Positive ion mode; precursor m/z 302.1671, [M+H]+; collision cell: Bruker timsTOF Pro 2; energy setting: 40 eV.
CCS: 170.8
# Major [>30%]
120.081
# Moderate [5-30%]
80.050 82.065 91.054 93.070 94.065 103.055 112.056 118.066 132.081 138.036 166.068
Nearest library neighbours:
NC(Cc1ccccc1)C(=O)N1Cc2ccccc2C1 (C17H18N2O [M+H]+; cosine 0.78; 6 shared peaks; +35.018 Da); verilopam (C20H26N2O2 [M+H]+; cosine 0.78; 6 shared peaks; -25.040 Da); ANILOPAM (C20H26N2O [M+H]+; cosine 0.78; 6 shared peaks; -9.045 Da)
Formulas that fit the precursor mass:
C19H24ClN (+0.3 ppm), C17H20FN3O (+2.6 ppm), C17H23N3S (-4.8 ppm); 20 CHNOPSFCl formulas within 10 ppm
Neutral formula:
C17H20FN3O
What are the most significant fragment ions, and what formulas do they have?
120.081 C8H10N+, 103.055 C8H7+, 80.050 C5H6N+
Structural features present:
amide, tertiary amine, benzene ring, pyrrolidine, aryl fluoride
Annotation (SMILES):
O=C(CCN1CCCC1c1ccc[nH]1)Nc1ccccc1F
